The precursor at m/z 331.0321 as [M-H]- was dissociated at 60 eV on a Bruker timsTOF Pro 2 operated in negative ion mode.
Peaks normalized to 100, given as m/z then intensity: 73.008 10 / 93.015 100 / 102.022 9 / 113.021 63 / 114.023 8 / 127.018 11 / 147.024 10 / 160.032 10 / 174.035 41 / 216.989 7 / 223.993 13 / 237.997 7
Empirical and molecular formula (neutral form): C11H10F2N4O4S
Which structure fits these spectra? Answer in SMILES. COC(=O)Cn1cnc(NS(=O)(=O)c2ccc(F)cc2F)n1
